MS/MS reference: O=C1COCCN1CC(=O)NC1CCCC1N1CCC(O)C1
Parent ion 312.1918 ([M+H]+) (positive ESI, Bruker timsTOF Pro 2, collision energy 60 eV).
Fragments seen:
{{67.055, 95},{84.081, 87},{86.060, 999},{96.082, 23},{114.056, 391},{142.050, 26},{154.125, 64}}
